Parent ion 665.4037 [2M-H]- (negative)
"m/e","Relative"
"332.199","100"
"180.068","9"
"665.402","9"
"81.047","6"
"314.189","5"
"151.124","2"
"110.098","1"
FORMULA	C18H27N3O3
FRAGMENTS	332.199 C18H26N3O3-; 180.068 C9H10NO3-; 81.047 C4H5N2-
RDBE	7
SMILES	CCC(CC)n1nc(C)cc1C(=O)NC1CC2CC(C(=O)O)CC21
INSTRUMENT	Bruker timsTOF Pro 2
COLLISION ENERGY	20/40/60 eV combined
CCS	267.1
